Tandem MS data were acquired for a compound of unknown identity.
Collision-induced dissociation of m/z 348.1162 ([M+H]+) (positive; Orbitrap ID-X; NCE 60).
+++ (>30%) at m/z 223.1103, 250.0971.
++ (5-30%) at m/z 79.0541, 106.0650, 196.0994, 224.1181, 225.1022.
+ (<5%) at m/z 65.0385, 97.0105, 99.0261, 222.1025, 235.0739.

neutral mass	347.1092
formula	C20H17N3OS
groups	amide; benzene ring; thiophene; imidazole
smiles	Cc1ccc2nc(-c3ccc(NC(=O)Cc4cccs4)cc3)[nH]c2c1
